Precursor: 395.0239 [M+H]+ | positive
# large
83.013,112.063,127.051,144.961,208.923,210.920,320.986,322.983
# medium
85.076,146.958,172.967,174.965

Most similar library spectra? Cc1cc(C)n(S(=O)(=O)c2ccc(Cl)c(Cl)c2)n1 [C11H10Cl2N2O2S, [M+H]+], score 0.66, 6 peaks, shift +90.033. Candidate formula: C14H16Cl2N2O5S. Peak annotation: 320.986 C11H11Cl2N2O3S+, 208.923 C6H3Cl2O2S+, 144.961 C6H3Cl2+, 127.051 C5H7N2O2+, 112.063 C5H8N2O+. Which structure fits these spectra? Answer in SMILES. CC(C(=O)O)C(=O)N1CCN(S(=O)(=O)c2cc(Cl)ccc2Cl)CC1. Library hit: 3-[4-(2,5-dichlorobenzenesulfonyl)piperazin-1-yl]-2-methyl-3-oxopropanoic acid. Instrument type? Bruker timsTOF Pro 2. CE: 40 eV. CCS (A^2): 182.5.
